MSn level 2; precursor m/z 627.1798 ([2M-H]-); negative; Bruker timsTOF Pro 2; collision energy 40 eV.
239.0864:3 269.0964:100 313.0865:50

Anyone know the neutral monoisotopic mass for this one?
314.0936
Formula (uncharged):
C13H18N2O5S
Can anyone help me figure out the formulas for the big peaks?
313.0865 C13H17N2O5S-; 269.0964 C12H17N2O3S-
What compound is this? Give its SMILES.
Cn1cc(S(=O)(=O)N2CCC3(CCOC3)C2)cc1C(=O)O
